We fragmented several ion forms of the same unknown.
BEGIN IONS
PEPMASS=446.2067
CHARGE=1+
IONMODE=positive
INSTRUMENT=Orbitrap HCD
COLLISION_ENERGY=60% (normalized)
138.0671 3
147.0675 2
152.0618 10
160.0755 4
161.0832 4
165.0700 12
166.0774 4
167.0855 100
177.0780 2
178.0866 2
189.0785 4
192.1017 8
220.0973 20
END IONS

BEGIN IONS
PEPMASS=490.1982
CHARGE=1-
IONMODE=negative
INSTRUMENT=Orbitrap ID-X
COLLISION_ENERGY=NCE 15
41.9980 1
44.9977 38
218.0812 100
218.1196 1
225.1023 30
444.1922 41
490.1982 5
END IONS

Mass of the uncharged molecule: 445.1994 from 446.2067 as [M+H]+, 445.2000 from 490.1982 as [M+HCOO]-.
Formula	C26H27N3O4
Fragments	from the [M+H]+ precursor, 220.0973 C12H14NO3+; 192.1017 C11H14NO2+; 189.0785 C11H11NO2+; 167.0855 C13H11+; 165.0700 C13H9+
Smiles	COc1ccc(N2CC(NC(=O)NC(c3ccccc3)c3ccccc3)CC2=O)cc1OC
